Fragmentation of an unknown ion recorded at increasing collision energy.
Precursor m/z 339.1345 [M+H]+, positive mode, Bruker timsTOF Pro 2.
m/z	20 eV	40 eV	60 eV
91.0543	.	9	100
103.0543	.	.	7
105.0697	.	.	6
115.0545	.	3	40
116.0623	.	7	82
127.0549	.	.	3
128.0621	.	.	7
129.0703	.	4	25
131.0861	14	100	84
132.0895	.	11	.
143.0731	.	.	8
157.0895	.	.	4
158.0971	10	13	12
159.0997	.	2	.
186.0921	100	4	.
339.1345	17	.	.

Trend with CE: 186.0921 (C12H12NO+) dominant early, 91.0543 (C7H7+) dominant late.
1. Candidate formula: C19H18N2O4
2. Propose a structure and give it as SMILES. COC(=O)c1ccc(=O)n(Cc2coc(-c3ccc(C)cc3C)n2)c1
3. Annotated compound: methyl 1-{[2-(2,4-dimethylphenyl)-1,3-oxazol-4-yl]methyl}-6-oxo-1,6-dihydropyridine-3-carboxylate
